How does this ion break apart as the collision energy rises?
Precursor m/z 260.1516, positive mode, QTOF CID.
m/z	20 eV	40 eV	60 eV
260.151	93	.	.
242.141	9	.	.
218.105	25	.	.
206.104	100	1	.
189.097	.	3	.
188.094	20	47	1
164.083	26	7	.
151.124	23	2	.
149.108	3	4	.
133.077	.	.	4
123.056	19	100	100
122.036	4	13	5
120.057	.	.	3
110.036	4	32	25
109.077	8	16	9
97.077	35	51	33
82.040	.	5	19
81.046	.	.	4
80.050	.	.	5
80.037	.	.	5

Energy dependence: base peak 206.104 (C9H12N5O+) at low CE -> 123.056 (C6H7N2O+) at high CE.
ADDUCT: [M+H]+
FORMULA: C13H17N5O
SMILES: Cc1cc(C(=O)Nc2ccnn2CC2CC2)n(C)n1
NAME: N-[1-(cyclopropylmethyl)-1H-pyrazol-5-yl]-1,3-dimethyl-1H-pyrazole-5-carboxamide
